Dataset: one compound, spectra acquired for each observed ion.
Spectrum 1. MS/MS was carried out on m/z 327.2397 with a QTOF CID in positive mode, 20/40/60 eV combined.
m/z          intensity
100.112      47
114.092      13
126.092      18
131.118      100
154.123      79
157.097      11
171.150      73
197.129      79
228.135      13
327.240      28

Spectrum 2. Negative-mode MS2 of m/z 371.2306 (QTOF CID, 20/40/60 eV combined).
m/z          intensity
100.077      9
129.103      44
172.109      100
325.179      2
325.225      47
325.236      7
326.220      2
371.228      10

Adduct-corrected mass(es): 326.2324 from 327.2397 as [M+H]+; 326.2324 from 371.2306 as [M+HCOO]-.
Formula	C16H30N4O3
Fragments	from the [M+H]+ precursor, 197.129 C10H17N2O2+; 171.150 C9H19N2O+; 154.123 C9H16NO+; 131.118 C6H15N2O+; 100.112 C6H14N+
Smiles	CC(C)NC(=O)CCNC(=O)NCCC(=O)N1CCCCCC1
